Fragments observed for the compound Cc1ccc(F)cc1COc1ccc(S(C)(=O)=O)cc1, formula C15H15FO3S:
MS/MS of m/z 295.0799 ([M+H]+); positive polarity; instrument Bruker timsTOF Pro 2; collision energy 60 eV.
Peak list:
{66.0465, 6},
{77.0385, 96},
{81.0329, 6},
{83.0288, 4},
{94.0414, 77},
{95.0288, 11},
{97.0451, 22},
{101.0389, 12},
{102.0465, 7},
{103.0546, 71},
{121.0448, 10},
{123.0607, 100}
